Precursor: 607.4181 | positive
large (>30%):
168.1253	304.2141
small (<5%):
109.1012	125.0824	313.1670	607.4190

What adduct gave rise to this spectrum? [2M+H]+
Best-fit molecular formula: C16H25N5O
Elemental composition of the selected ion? C32H51N10O2+
Annotated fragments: 304.2141 C16H26N5O+, 168.1253 C7H14N5+, 109.1012 C8H13+
Write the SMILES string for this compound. n1[nH]c(N2CCN(C(=O)CC3CC4CCC3C4)CC2)nc1C
Which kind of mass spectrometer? Bruker timsTOF Pro 2
Which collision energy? stepped 20/40/60 eV
Collision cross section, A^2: 234.1
